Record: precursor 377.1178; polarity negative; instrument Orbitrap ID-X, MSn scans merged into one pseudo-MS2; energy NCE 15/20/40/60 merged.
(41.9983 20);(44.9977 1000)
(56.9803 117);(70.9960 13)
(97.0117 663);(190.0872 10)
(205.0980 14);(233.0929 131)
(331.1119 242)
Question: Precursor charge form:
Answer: [M+HCOO]-
Question: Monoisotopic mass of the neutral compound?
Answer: 332.1195
Question: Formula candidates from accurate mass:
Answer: C17H20N2O3S (+0.4 ppm), C14H24ClF3OS (+2.3 ppm), C9H24N4O5S2 (+2.4 ppm); 36 CHNOPSFCl formulas within 5 ppm
Question: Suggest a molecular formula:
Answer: C17H20N2O3S
Question: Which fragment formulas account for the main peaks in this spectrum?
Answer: 331.1119 C17H19N2O3S-, 233.0929 C12H13N2O3-, 97.0117 C5H5S-
Question: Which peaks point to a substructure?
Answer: 41.9983 = cyanate
Question: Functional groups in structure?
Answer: amide, piperidine, furan, thiophene
Question: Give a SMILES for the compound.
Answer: Cc1csc(C(=O)NCC2CCN(C(=O)c3ccoc3)CC2)c1
